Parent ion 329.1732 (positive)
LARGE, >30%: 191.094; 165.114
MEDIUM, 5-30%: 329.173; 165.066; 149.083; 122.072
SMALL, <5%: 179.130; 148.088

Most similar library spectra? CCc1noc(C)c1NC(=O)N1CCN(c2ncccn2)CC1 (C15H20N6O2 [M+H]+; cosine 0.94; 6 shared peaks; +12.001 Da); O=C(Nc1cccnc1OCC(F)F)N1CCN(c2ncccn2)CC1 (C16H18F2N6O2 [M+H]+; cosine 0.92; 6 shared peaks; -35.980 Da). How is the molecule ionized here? [M+H]+. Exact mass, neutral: 328.1648. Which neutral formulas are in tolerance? C10H26Cl2N8 (+0.5 ppm), C14H25N4O3P (-1.5 ppm), C16H20N6O2 (+3.5 ppm), C17H25FO5 (-8.2 ppm), C13H26F2N2O3S (+8.2 ppm); 41 CHNOPSFCl formulas within 10 ppm. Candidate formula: C16H20N6O2. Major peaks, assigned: 191.094 C9H11N4O+, 165.114 C8H13N4+, 165.066 C8H9N2O2+. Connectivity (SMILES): COc1ncc(C)cc1NC(=O)N1CCN(c2ncccn2)CC1. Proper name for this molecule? N-(2-methoxy-5-methylpyridin-3-yl)-4-(pyrimidin-2-yl)piperazine-1-carboxamide. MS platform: Bruker timsTOF Pro 2. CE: 20 eV.
